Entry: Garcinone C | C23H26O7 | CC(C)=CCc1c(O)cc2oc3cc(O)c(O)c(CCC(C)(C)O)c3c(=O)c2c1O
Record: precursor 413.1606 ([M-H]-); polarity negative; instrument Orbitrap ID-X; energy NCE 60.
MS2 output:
- large (>30%): 271.024,283.024,297.040,413.160
- medium (5-30%): 285.040,311.055,340.094,357.097
